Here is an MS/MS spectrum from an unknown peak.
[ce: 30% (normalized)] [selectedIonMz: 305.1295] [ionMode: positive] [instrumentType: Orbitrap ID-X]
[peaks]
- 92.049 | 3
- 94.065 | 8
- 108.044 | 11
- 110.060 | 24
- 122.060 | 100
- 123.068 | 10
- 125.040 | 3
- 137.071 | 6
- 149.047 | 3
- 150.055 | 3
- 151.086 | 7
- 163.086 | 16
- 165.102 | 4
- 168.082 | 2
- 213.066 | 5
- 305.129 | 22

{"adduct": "[M+H]+", "neutral_mass": "304.1223", "precursor_ion": "C16H18FN2O3+", "fragments": "163.086 C9H11N2O+; 151.086 C8H11N2O+; 137.071 C7H9N2O+; 123.068 C7H9NO+; 122.060 C7H8NO+; 110.060 C6H8NO+; 108.044 C6H6NO+; 94.065 C6H8N+", "formula": "C16H17FN2O3", "rdbe": "9", "groups": "amide; methoxy; benzene ring; pyridine; aryl fluoride", "smiles": "COc1ncccc1CN(C)C(=O)COc1ccc(F)cc1", "name": "2-(4-FLUOROPHENOXY)-N-[(2-METHOXYPYRIDIN-3-YL)METHYL]-N-METHYLACETAMIDE"}
